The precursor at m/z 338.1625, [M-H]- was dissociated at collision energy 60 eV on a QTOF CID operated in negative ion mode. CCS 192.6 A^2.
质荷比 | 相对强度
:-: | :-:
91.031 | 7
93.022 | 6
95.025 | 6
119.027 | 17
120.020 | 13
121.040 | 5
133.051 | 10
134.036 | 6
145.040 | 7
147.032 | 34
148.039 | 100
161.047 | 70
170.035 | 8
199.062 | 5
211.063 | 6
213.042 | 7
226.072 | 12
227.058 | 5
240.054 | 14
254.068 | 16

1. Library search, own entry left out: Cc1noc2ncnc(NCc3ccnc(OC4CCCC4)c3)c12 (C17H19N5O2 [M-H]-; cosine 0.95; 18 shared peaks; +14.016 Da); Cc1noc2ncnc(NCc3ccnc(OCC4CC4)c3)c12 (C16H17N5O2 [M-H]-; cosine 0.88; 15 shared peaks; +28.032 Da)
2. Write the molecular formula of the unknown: C18H21N5O2
3. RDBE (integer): 11
4. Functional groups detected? pyridine; pyrimidine
5. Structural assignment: Cc1noc2ncnc(NCc3ccnc(OC4CCCCC4)c3)c12
